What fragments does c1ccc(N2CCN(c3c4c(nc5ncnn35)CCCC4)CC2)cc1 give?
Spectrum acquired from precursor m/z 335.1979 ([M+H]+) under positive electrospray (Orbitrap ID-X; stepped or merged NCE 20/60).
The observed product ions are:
104.049 42
118.065 23
120.081 37
144.081 49
146.096 25
175.098 55
188.093 63
189.113 63
202.109 21
216.124 266
335.198 999
